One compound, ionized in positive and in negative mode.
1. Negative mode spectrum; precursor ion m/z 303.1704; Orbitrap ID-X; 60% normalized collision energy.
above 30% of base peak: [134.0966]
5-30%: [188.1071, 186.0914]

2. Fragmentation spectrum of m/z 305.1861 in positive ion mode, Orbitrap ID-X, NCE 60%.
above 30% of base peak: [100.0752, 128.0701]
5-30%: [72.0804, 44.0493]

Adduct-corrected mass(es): 304.1777 from 303.1704 as [M-H]-; 304.1788 from 305.1861 as [M+H]+.
Q: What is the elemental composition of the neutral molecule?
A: C17H24N2O3
Q: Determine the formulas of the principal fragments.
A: from the [M+H]+ precursor, 128.0701 C6H10NO2+; 100.0752 C5H10NO+; 72.0804 C4H10N+; 44.0493 C2H6N+
Q: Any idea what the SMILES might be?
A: CCN1CCOC(CC(=O)Nc2ccc(C(C)C)cc2)C1=O
